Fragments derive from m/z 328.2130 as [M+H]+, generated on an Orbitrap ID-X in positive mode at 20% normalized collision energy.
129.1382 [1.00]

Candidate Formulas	C18H25N5O (-0.6 ppm), C10H29N7O3S (+1.4 ppm), C13H25F4N5 (+3.4 ppm); 9 CHNOPSFCl formulas within 5 ppm
Formula	C18H25N5O
Fragments	129.1382 C7H17N2+
Smiles	CCN1CCCN(C(=O)Nc2cnn(Cc3ccccc3)c2)CC1
